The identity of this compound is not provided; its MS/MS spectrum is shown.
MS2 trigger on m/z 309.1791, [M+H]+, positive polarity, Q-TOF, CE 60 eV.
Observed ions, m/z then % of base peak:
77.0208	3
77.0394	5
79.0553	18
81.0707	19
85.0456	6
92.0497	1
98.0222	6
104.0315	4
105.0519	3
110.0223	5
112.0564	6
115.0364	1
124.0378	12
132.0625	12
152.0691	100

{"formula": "C14H23F3N2O2", "smiles": "CC(=O)N1CC(NC2CCCOCC2)CCC1C(F)(F)F"}
